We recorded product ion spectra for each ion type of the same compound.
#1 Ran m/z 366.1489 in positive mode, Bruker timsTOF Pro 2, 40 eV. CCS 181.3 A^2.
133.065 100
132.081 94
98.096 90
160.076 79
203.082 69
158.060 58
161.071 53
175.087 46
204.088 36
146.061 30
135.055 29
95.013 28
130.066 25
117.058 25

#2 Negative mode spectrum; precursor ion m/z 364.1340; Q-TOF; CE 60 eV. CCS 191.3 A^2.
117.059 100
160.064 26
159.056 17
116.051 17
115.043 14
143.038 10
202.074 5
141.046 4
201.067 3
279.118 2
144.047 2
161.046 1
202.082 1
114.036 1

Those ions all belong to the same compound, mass 365.1416 from 366.1489 as [M+H]+; 365.1413 from 364.1340 as [M-H]-.
FORMULA	C17H23N3O4S
FRAGMENTS	from the [M+H]+ precursor, 203.082 C11H11N2O2+, 160.076 C10H10NO+, 133.065 C9H9O+, 132.081 C9H10N+, 98.096 C6H12N+
NAME	N-[4-(2,6-dioxopiperidin-4-yl)phenyl]-3-methylpiperidine-1-sulfonamide
SMILES	CC1CCCN(S(=O)(=O)Nc2ccc(C3CC(=O)NC(=O)C3)cc2)C1
